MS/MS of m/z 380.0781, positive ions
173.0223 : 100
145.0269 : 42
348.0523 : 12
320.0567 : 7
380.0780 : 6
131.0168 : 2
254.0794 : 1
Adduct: [M+H]+. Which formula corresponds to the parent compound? C15H16F3NO5S. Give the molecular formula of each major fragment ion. 348.0523 C14H13F3NO4S+; 320.0567 C13H13F3NO3S+; 145.0269 C7H4F3+. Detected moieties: ester; amide; sulfone; methoxy; benzene ring; trifluoromethyl. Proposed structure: COC(=O)C1(NC(=O)c2ccc(C(F)(F)F)cc2)CCS(=O)(=O)CC1. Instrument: Bruker timsTOF Pro 2. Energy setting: stepped 20/40/60 eV. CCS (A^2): 194.8.
